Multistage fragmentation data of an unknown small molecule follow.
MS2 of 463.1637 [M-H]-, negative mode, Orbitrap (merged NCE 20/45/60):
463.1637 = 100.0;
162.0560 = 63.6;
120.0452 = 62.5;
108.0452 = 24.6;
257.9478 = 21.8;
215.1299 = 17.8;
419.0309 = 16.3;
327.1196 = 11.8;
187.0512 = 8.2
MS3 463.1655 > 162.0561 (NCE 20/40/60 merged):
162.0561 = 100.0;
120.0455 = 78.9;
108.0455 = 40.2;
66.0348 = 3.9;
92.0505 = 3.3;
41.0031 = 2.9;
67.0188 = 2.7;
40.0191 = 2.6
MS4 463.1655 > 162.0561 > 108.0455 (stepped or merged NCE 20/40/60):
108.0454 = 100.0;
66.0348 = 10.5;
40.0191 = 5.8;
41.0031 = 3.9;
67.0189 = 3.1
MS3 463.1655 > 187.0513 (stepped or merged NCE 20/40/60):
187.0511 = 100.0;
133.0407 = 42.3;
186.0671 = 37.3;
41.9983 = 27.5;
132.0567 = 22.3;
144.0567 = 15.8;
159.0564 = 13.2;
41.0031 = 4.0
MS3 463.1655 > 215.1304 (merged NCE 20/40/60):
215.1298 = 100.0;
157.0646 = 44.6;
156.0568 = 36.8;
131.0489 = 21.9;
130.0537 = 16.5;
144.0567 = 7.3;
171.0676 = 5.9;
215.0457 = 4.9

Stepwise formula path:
C24H24ClN6O2- -(C15H16ClN5)-> C9H8NO2- -(C3H2O)-> C6H6NO-
- What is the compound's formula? C24H25ClN6O2
- Into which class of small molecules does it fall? Diazinanes / Piperazines
- Which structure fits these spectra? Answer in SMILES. C=CC(=O)Nc1cccc(Oc2nc(Nc3ccc(N4CCN(C)CC4)cc3)ncc2Cl)c1
